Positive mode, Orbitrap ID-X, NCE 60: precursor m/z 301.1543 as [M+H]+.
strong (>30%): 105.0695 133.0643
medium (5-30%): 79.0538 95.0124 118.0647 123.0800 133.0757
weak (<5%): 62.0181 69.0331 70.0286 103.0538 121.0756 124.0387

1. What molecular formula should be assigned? C17H20N2O3
2. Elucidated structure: c1(C)ccc(C(=O)NCCCNC(=O)c2ccco2)cc1C
